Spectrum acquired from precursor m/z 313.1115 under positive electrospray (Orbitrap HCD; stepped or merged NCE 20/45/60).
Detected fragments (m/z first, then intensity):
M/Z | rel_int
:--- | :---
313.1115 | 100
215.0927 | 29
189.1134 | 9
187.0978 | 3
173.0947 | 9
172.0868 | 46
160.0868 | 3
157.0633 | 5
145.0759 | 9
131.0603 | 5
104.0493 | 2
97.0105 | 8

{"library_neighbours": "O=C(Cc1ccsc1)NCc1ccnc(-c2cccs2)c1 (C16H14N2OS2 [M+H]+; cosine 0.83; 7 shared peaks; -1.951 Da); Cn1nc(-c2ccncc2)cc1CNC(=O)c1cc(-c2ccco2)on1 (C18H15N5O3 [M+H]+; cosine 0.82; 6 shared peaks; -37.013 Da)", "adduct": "[M+H]+", "candidate_formulas": "C16H16N4OS (-0.8 ppm), C17H22Cl2O (-1.8 ppm), C12H19ClF2N2O3 (-3.2 ppm), C15H20O5S (+3.5 ppm), C13H23ClFO3P (-4.8 ppm); 25 CHNOPSFCl formulas within 5 ppm", "formula": "C16H16N4OS", "fragments": "215.0927 C11H11N4O+; 189.1134 C10H13N4+; 187.0978 C10H11N4+; 173.0947 C10H11N3+; 172.0868 C10H10N3+; 157.0633 C9H7N3+; 131.0603 C8H7N2+; 97.0105 C5H5S+", "rdbe": "11", "smiles": "n1cc(CNC(=O)Cc2ccsc2)cc(-c2cnn(C)c2)c1"}
